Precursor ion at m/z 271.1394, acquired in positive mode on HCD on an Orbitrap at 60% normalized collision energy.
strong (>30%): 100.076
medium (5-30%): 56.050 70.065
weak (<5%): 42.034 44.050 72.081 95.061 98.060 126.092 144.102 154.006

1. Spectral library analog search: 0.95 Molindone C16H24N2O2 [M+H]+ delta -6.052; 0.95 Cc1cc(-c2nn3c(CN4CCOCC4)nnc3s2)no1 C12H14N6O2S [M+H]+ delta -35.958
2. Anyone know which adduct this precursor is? [M+H]+
3. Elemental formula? C11H18N4O4
4. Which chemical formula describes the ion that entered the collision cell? C11H19N4O4+
5. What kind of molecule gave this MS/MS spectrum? Azoles / Imidazoles
6. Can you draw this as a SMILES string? Cc1ncc([N+](=O)[O-])n1CC(O)CN1CCOCC1
7. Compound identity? Morinidazole (R enantiomer)
